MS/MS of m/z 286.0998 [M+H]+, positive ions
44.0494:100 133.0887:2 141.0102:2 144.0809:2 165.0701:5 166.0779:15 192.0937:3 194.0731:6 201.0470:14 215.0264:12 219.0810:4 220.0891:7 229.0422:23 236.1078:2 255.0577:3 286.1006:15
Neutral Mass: 285.0920
Candidate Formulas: C12H13F2N3O3 (+0.1 ppm), C10H15F4N3S (+0.8 ppm), C17H16ClNO (+1.7 ppm), C8H20N3O4PS (+4.6 ppm), C7H17ClFN7S (-4.7 ppm); 16 CHNOPSFCl formulas within 5 ppm
Formula: C17H16ClNO
Class: Dibenzoxepines
Smiles: CN1CC2c3ccccc3Oc3ccc(Cl)cc3C2C1
Name: Asenapine
Instrument: Orbitrap ID-X
Collision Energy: NCE 45
